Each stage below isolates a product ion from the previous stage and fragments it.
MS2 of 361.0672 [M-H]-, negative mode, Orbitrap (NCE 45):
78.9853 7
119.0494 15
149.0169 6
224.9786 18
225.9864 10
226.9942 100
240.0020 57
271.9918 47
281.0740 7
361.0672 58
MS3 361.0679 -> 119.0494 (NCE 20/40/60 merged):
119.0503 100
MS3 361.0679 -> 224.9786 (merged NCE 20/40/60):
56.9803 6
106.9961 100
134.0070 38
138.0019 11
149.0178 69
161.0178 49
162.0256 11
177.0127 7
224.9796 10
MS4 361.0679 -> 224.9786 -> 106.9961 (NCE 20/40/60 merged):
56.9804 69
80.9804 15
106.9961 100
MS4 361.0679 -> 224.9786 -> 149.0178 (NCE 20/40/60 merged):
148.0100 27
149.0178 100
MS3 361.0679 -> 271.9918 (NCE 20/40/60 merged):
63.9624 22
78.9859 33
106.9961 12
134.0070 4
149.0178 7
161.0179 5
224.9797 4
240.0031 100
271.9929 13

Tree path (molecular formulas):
C17H17N2O3S2- -(C9H10N2O2S2)-> C8H7O-
C17H17N2O3S2- -(C9H12O)-> C8H5N2O2S2- -(CO2S)-> C7H5N2S-
{"formula": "C17H18N2O3S2", "smiles": "COc1ccc(CCNc2nc3c(S(C)(=O)=O)cccc3s2)cc1", "name": "4-methanesulfonyl-N-[2-(4-methoxyphenyl)ethyl]-1,3-benzothiazol-2-amine"}
